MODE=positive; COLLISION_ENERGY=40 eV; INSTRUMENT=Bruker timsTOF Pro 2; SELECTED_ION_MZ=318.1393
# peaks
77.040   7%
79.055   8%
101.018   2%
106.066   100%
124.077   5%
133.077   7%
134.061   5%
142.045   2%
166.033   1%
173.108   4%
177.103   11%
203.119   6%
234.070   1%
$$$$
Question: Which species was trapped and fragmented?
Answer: [M+H]+
Question: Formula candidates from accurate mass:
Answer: C15H19N5OS (+3.1 ppm), C12H17F2N5O3 (+6.6 ppm), C19H21ClFN (-8.3 ppm), C12H15N9O2 (-9.0 ppm); 39 CHNOPSFCl formulas within 10 ppm
Question: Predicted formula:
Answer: C15H19N5OS
Question: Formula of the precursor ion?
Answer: C15H20N5OS+
Question: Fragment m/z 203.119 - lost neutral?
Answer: C3H5N3S
Question: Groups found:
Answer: amide; pyridine; piperazine
Question: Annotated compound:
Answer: 1-(4-ethylpyridine-2-carbonyl)-4-(3-methyl-1,2,4-thiadiazol-5-yl)piperazine
Question: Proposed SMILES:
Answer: CCc1ccnc(C(=O)N2CCN(c3nc(C)ns3)CC2)c1
